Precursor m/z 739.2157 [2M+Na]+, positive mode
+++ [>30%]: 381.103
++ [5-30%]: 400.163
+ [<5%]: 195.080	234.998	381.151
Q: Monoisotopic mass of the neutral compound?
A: 358.1129
Q: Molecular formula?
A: C19H16F2N2O3
Q: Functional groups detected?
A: amide, benzene ring, morpholine, aryl fluoride
Q: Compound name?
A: 2-(1,2-benzoxazol-3-yl)-1-[2-(2,4-difluorophenyl)morpholin-4-yl]ethan-1-one
Q: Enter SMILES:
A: O=C(Cc1noc2ccccc12)N1CCOC(c2ccc(F)cc2F)C1
Q: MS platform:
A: Bruker timsTOF Pro 2
Q: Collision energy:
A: 60 eV
Q: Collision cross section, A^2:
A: 265.6
